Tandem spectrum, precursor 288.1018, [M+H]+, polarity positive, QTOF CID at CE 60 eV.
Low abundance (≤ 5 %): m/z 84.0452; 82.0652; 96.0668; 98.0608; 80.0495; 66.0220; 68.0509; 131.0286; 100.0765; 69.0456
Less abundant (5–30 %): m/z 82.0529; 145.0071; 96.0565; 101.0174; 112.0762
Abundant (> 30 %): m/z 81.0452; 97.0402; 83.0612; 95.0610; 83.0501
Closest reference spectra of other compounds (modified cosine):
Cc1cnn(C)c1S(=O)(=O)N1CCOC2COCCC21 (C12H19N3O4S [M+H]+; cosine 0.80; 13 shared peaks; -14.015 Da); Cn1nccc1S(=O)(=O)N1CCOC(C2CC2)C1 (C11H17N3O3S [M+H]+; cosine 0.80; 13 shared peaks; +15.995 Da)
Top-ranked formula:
C11H17N3O4S
Assigned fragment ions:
83.0612 C4H7N2+, 83.0501 C5H7O+, 81.0452 C4H5N2+
Canonical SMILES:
Cn1nccc1S(=O)(=O)N1CCOCC12CCOC2
